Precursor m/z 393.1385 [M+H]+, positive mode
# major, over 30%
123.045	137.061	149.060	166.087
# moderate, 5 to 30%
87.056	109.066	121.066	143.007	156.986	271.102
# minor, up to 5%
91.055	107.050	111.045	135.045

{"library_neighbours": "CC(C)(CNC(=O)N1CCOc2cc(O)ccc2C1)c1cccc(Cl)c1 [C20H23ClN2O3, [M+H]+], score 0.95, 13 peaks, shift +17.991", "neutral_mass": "392.1303", "formula": "C20H22ClFN2O3", "smiles": "Fc1ccc(C(C)(C)CNC(=O)N2CCOc3cc(O)ccc3C2)c(Cl)c1", "instrument": "Bruker timsTOF Pro 2", "collision_energy": "40 eV", "ccs": "180.0"}
